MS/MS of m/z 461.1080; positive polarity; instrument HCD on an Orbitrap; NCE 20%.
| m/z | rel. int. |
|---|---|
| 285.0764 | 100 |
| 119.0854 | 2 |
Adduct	[M+H]+
Neutral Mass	460.1006
Candidate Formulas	C22H20O11 (+0.4 ppm), C14H18FN8O7P (-2.8 ppm), C21H24ClF3N2S2 (-3.1 ppm), C17H29ClO8S2 (+3.2 ppm); 198 CHNOPSFCl formulas within 5 ppm
Formula	C22H20O11
Fragments	285.0764 C16H13O5+
Neutral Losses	C6H8O6 (an anhydro-hexuronic acid) to 285.0764
Class	Flavonoid glycosides
Groups	carboxylic acid, phenol, alcohol, methoxy, glycoside, benzene ring
Name	oroxylin A glucuronide
Smiles	COc1c(OC2OC(C(=O)O)C(O)C(O)C2O)cc2oc(-c3ccccc3)cc(=O)c2c1O
Main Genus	Scutellaria
